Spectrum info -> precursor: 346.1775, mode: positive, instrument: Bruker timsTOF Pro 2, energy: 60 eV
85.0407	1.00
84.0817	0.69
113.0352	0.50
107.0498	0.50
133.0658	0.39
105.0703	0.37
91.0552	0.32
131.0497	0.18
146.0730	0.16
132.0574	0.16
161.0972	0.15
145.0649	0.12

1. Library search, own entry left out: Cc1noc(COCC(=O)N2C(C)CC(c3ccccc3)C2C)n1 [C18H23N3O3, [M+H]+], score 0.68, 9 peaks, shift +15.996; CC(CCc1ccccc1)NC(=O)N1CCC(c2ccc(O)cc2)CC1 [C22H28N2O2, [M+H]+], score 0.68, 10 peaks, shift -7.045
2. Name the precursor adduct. [M+H]+
3. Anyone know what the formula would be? C18H23N3O4
4. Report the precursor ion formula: C18H24N3O4+
5. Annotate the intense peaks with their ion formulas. 133.0658 C9H9O+, 113.0352 C4H5N2O2+, 107.0498 C7H7O+, 85.0407 C3H5N2O+, 84.0817 C5H10N+
6. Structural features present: amide, imide, urea, benzene ring, piperidine
7. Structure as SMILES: CCOc1ccccc1C1CCN(C(=O)CN2C(=O)CNC2=O)CC1
